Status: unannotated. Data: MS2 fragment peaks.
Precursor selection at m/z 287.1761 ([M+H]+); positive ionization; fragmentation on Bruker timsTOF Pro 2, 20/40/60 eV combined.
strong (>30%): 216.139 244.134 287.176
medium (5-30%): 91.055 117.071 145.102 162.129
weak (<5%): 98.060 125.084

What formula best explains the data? C17H22N2O2. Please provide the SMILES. CN1CC(C(=O)N2CCC(Cc3ccccc3)C2)CC1=O.
